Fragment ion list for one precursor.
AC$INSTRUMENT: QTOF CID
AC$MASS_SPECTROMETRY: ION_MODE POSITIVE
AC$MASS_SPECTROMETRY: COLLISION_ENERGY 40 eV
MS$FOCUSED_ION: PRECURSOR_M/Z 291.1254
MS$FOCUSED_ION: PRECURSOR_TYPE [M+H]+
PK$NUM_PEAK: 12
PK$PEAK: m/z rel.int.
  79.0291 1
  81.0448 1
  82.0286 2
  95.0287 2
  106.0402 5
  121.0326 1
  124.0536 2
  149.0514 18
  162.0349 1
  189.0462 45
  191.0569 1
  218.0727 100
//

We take [M+H]+, so the intact neutral weighs 291.1254 - 1.0073 = 290.1181 Da.
Taking C14H15FN4O2 from the 32 candidates at 10 ppm (+0.8 ppm error, RDBE 9).
Assigned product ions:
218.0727 C11H9FN3O+, loss of C3H7NO
189.0462 C10H6FN2O+, loss of C4H10N2O
106.0402 C5H4N3+, loss of C9H12FNO2
Identified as CCNC(=O)CNc1nccc(Oc2ccc(F)cc2)n1 (molecular formula C14H15FN4O2).
